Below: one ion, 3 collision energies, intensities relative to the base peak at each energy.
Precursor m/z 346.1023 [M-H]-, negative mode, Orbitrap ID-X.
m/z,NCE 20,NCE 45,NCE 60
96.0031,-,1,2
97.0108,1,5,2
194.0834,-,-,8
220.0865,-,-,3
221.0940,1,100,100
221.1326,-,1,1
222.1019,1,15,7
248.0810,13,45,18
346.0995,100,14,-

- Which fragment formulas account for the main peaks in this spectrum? 248.0810 C15H10N3O-, 222.1019 C14H12N3-, 221.0940 C14H11N3-
- Formula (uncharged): C20H17N3OS
- In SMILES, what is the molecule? Cc1ccc2nc(-c3ccc(NC(=O)Cc4cccs4)cc3)[nH]c2c1
- Proposed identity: N-[4-(5-methyl-1H-benzimidazol-2-yl)phenyl]-2-(2-thienyl)acetamide
